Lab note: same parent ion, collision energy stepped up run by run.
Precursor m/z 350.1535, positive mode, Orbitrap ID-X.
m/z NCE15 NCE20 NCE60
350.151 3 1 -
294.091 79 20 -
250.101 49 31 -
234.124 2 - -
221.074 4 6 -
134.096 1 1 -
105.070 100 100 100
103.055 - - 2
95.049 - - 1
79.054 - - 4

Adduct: [M+H]+
Formula: C17H23N3O3S
Smiles: Cc1ccccc1CSc1nnc(CCNC(=O)OC(C)(C)C)o1
Name: tert-butyl 2-{5-[(2-methylbenzyl)sulfanyl]-1,3,4-oxadiazol-2-yl}ethylcarbamate
